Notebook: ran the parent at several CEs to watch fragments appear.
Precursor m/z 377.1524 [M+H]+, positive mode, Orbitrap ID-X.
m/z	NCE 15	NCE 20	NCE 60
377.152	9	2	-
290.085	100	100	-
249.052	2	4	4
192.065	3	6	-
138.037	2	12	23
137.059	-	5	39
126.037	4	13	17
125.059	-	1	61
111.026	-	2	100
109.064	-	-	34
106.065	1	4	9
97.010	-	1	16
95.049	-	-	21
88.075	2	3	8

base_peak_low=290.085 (C15H16NO3S+); base_peak_high=111.026 (C6H7S+)
1. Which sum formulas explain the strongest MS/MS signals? 290.085 C15H16NO3S+; 138.037 C7H8NS+; 137.059 C8H9O2+; 126.037 C6H8NS+; 125.059 C7H9O2+; 111.026 C6H7S+; 109.064 C7H9O+; 97.010 C5H5S+
2. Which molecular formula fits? C19H24N2O4S
3. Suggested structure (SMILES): COc1cccc(OCC(=O)NCC(c2cccs2)N2CCOCC2)c1
